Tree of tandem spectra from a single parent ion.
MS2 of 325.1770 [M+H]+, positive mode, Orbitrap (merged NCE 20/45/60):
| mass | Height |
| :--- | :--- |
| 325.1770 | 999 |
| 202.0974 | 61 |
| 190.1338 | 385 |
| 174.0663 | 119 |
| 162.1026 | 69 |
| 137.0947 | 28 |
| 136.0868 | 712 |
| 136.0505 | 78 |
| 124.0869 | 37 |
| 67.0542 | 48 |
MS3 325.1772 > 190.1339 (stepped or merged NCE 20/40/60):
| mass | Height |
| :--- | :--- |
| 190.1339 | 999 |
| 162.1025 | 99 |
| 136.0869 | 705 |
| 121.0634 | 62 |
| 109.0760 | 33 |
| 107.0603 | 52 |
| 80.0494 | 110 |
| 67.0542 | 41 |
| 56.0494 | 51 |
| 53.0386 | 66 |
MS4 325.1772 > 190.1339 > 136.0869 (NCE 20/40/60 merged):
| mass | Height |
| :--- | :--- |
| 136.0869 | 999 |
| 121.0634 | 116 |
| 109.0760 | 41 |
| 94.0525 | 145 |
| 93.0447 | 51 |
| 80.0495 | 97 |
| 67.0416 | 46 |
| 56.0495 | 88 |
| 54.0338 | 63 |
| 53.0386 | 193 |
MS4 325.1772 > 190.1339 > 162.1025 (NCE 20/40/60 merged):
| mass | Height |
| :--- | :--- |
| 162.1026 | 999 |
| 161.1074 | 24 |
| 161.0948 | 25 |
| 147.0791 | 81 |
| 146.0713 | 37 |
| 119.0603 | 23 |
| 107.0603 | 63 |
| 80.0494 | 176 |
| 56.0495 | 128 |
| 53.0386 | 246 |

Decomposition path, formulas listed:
C17H21N6O+ -(C6H5N3O)-> C11H16N3+ -(C4H6)-> C7H10N3+
C17H21N6O+ -(C6H5N3O)-> C11H16N3+ -(C2H4)-> C9H12N3+
1. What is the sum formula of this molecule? C17H20N6O
2. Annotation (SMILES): CCc1cc(N2CCC(n3c(=O)[nH]c4cccnc43)CC2)ncn1
